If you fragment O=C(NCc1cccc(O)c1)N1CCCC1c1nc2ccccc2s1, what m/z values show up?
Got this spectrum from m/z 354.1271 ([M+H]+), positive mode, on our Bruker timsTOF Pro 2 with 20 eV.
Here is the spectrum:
strong (>30%): 205.0799 [C11H13N2S+]
medium (5-30%): 70.0649 [C4H8N+] 136.0219 [C7H6NS+] 207.0771 231.0587 [C12H11N2OS+] 354.1277 [C19H20N3O2S+]
